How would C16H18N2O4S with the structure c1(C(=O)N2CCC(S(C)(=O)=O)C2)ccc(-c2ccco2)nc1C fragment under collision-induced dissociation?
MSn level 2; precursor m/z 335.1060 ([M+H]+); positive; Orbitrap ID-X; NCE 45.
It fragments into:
#	m/z	norm. int.
1	70.065	66
2	149.047	27
3	158.060	287
4	159.068	540
5	186.055	1000
6	188.071	141
7	215.082	272
8	255.113	250
9	335.106	39
